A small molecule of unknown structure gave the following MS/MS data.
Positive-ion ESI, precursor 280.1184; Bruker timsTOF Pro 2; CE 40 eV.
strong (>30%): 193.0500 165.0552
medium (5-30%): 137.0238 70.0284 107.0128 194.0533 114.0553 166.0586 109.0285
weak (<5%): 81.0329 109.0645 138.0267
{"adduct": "[M+H]+", "neutral_mass": "279.1107", "precursor_ion": "C14H18NO5+", "fragments": "193.0500 C10H9O4+; 165.0552 C9H9O3+; 137.0238 C7H5O3+", "formula": "C14H17NO5", "rdbe": "7", "smiles": "COc1cc(C(=O)N2CCOCC2)cc2c1OCCO2"}
